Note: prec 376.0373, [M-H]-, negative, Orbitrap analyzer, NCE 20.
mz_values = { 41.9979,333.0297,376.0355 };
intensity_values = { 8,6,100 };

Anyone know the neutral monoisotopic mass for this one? 377.0446. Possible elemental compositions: C17H10F3N3O2S (0.0 ppm), C14H17ClFN3O2S2 (+2.9 ppm), C14H17ClNO7P (+3.9 ppm), C14H18Cl2N3O3P (-4.5 ppm); 80 CHNOPSFCl formulas within 5 ppm. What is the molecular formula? C17H10F3N3O2S. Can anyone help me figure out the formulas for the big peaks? 41.9979 CNO-. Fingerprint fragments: 41.9979 = cyanate. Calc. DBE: 13. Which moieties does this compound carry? benzene ring; pyridine; thiophene; pyrimidine; trifluoromethyl. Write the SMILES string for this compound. O=c1[nH]c(=O)c2sc3nc(Cc4ccccc4)cc(C(F)(F)F)c3c2[nH]1. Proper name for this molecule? 7-benzyl-9-(trifluoromethyl)pyrido[3',2':4,5]thieno[3,2-d]pyrimidine-2,4-diol.
